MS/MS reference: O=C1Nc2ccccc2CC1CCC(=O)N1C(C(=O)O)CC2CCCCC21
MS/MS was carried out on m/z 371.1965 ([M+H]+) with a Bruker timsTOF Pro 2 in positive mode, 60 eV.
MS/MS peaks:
132.0450: 100, 174.0920: 70, 146.0607: 42, 128.0506: 17, 158.0610: 15, 146.0974: 14, 124.1130: 9, 130.0663: 8, 118.0661: 8, 104.0504: 3, 132.0815: 2, 156.0815: 2
Collision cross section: 190.1
